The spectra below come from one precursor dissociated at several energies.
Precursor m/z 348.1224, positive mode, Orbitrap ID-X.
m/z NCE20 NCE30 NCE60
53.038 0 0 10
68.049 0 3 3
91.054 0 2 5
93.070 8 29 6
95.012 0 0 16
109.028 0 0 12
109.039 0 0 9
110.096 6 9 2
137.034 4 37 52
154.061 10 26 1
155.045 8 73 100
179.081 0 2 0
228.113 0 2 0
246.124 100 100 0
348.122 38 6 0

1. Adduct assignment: [M+H]+
2. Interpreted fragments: 246.124 C13H16N3O2+, 154.061 C6H8N3O2+, 137.034 C6H5N2O2+, 93.070 C7H9+, 53.038 C4H5+
3. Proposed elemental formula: C16H18ClN5O2
4. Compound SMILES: N1(C(=O)c2ccc(=O)n(C)n2)C2CCC1CC(n1cc(Cl)cn1)C2
